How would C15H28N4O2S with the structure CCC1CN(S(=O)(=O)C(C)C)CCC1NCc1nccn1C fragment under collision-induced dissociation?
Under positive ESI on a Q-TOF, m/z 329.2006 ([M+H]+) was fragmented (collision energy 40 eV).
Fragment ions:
#Peak m/z  Abund  ion
83.061  0.14  C4H7N2+
84.081  0.03  C5H10N+
95.061  1.00  C5H7N2+
112.112  0.05  C7H14N+
Collision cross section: 174.3
